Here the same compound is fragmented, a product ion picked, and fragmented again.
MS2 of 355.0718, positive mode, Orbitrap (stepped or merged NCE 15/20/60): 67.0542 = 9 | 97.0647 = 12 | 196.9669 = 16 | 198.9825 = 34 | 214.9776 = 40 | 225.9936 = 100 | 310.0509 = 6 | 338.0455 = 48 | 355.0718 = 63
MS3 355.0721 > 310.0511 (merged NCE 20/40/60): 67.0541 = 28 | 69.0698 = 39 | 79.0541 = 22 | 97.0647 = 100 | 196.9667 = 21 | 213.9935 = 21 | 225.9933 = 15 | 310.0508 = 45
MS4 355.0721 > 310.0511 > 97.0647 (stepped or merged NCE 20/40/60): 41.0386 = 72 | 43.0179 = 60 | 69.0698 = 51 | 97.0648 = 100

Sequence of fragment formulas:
C15H17Cl2N4O2+ -(CH3NO)-> C14H14Cl2N3O+ -(C8H5Cl2N3)-> C6H9O+
Q: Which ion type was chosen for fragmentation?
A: [M+H]+
Q: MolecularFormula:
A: C15H16Cl2N4O2
Q: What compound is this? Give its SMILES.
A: C1COCCC1(CNc1cnc2cc(Cl)c(Cl)cc2n1)C(N)=O
